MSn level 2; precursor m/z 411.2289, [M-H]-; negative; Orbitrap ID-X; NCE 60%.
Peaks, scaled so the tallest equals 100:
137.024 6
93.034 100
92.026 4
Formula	C24H32N2O4
Precursor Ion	C24H31N2O4-
Fragments	137.024 C7H5O3-; 93.034 C6H5O-; 92.026 C6H4O-
Class	Benzene and substituted derivatives / Benzoic acids and derivatives
Smiles	O=C(NC1CCC(Oc2ccc(C(=O)O)cc2)CC1)NC12CC3CC(CC(C3)C1)C2
Name	trans-AUCB
